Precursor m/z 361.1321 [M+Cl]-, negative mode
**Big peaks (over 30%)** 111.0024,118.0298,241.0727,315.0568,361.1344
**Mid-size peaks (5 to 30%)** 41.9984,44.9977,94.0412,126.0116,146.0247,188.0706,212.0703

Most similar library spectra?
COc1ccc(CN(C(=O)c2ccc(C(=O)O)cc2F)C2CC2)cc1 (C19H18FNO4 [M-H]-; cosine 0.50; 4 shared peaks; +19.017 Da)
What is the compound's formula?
C19H22N2O3
Key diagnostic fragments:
41.9984 = cyanate
Deduced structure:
CCOc1ccc(NC(=O)NCC2(O)Cc3ccccc3C2)cc1
Instrument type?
Orbitrap ID-X, MSn scans merged into one pseudo-MS2
Energy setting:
stepped or merged NCE 15/20/40/60
